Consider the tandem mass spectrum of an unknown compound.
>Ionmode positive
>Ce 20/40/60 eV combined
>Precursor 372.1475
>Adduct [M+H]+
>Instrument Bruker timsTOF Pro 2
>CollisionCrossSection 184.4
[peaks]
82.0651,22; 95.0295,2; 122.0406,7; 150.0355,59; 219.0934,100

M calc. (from [M+H]+): 372.1475 - 1.0073 = 371.1402 Da
76 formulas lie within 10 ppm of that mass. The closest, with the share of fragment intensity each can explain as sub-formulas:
C15H19F2N5O4 -0.8 ppm, 100%
C16H23FN3O4P -2.1 ppm, 100%
C18H18FN5O3 +2.3 ppm, 100%
C16H15F2N9 -4.4 ppm, 100%
Spectrum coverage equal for C18H18FN5O3 and C16H15F2N9. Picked C18H18FN5O3, +2.3 ppm, RDBE 12.
Given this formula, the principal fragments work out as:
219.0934 C12H12FN2O+, loss of C6H7N3O2
150.0355 C8H5FNO+, loss of C10H14N4O2
122.0406 C7H5FN+, loss of C11H14N4O3
82.0651 C5H8N+, loss of C13H11FN4O3
Conclusion: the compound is O=C(NC1CC1)c1noc(C2CCCN2Cc2nc3cc(F)ccc3o2)n1, formula C18H18FN5O3.
